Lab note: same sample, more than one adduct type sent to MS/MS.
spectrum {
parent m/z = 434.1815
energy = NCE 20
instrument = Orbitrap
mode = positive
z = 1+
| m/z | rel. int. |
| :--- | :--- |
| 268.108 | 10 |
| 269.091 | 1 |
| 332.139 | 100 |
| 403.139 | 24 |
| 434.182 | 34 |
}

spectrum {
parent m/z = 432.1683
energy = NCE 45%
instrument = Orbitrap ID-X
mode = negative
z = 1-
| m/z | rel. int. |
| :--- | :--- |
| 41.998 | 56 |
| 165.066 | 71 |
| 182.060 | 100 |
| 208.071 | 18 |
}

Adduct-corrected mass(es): 433.1742 from 434.1815 as [M+H]+; 433.1756 from 432.1683 as [M-H]-.
FORMULA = C23H23N5O4
FRAGMENTS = from the [M+H]+ precursor, 403.139 C22H19N4O4+, 332.139 C20H18N3O2+, 268.108 C15H14N3O2+
SMILES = C(NC(=O)c1cc(-c2ccc(C)cc2)nc2onc(C)c12)C1CCCC12NC(=O)NC2=O
